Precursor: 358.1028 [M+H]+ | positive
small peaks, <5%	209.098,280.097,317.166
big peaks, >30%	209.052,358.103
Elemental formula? C15H17F2N3O3S. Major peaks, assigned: 209.052 C10H7F2N2O+. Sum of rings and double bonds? 8. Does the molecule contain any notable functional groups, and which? amide, sulfone, benzene ring, imidazole. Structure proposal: Cn1c(C(F)F)nc2cc(C(=O)N3CCCS(=O)(=O)CC3)ccc21. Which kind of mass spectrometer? Orbitrap ID-X. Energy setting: NCE 20.
